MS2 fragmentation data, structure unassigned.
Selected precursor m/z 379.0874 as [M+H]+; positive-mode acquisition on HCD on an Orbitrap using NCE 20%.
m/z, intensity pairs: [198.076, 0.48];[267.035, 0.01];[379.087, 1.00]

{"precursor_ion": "C18H20ClN2O3S+", "formula": "C18H19ClN2O3S", "smiles": "O=C(c1coc(C2CCOCC2)n1)N1CCCSc2ccc(Cl)cc21"}
